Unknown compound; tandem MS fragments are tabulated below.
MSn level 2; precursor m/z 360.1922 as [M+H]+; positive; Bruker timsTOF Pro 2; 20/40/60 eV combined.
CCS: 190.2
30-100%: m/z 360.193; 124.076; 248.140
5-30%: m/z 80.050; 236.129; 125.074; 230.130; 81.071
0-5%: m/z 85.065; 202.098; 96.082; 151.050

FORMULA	C19H25N3O4
SMILES	COc1ccc(NC(=O)C2CC3CCC2N3C(=O)C2CCOCC2)cn1
NAME	N-(6-methoxypyridin-3-yl)-7-(oxane-4-carbonyl)-7-azabicyclo[2.2.1]heptane-2-carboxamide
